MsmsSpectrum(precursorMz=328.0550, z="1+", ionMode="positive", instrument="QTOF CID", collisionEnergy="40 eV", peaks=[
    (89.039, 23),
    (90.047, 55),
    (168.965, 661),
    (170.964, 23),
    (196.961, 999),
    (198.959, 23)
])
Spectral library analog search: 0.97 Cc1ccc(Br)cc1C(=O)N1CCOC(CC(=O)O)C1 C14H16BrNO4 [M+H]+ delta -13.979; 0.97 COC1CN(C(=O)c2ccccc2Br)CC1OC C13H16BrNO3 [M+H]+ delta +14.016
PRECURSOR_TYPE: [M+H]+
Calculate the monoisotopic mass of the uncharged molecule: 327.0470
Formula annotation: C14H18BrNO3
Peak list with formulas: 196.961 C8H6BrO+; 168.965 C7H6Br+; 90.047 C7H6+
What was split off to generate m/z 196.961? C6H13NO2
Calc. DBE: 6
Can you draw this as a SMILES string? c1(C)cc(Br)cc(C(=O)NC(CC(C)C)C(=O)O)c1
